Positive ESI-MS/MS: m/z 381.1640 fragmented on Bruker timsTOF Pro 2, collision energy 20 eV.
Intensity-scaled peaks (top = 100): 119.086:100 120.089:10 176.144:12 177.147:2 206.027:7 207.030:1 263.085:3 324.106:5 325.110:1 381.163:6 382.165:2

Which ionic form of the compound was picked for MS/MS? [M+H]+. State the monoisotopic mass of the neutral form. 380.1558. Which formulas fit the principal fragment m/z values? 324.106 C19H18NO2S+; 206.027 C10H8NO2S+; 176.144 C12H18N+; 119.086 C9H11+. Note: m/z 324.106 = C19H18NO2S+. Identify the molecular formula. C22H24N2O2S. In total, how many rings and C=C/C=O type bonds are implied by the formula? 12. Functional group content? amide; lactam; thioether; benzene ring. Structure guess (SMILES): C1(N(Cc2ccc(C)c(C)c2)C(=O)CC2Sc3ccccc3NC2=O)CC1.
